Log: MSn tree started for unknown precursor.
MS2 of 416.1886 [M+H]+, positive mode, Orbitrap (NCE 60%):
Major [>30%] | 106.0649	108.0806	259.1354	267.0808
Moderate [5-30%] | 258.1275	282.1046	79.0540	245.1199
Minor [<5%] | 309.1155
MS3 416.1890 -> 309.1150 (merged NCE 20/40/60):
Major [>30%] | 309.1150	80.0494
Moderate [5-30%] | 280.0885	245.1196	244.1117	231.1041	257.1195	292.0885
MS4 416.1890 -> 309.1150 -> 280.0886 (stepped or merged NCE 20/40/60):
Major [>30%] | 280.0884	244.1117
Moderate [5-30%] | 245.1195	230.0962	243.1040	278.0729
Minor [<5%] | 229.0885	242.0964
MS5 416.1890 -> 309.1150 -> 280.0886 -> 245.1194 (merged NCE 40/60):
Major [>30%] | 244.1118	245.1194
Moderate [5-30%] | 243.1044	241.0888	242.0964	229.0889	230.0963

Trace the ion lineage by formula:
C26H27ClN3+ -(C7H9N)-> C19H18ClN2+ -(CH3N)-> C18H15ClN+ -(Cl)-> C18H15N+
- Write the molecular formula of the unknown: C26H26ClN3
- Molecule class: Organoheterocyclic compounds > Benzocycloheptapyridines
- Putative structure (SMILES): Cc1cncc(CN2CCC(=C3c4ccc(Cl)cc4CCc4cccnc43)CC2)c1
- Assigned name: Rupatadine
